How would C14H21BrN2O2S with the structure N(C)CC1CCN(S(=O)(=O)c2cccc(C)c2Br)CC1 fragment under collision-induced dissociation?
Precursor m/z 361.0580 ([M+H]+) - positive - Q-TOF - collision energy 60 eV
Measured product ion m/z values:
strong (>30%): 90.047 168.965
medium (5-30%): 84.081 89.039 96.081
weak (<5%): 82.066 97.089
